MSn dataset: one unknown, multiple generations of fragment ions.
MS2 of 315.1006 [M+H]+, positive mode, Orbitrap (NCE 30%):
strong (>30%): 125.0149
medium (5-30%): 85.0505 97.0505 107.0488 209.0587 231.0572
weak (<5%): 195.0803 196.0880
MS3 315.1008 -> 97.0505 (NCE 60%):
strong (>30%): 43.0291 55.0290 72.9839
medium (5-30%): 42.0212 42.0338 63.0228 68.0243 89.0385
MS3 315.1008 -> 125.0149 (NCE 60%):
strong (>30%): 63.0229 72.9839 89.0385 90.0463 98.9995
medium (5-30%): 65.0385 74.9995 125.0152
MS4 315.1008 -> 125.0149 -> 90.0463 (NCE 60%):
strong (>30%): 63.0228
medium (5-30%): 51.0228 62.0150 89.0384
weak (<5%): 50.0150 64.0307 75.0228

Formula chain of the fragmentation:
C16H16ClN4O+ -(C13H11ClO)-> C3H5N4+
C16H16ClN4O+ -(C9H10N4O)-> C7H6Cl+ -(Cl)-> C7H6+
FORMULA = C16H15ClN4O
SMILES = c1n[nH]c(NCc2ccccc2OCc2cccc(Cl)c2)n1
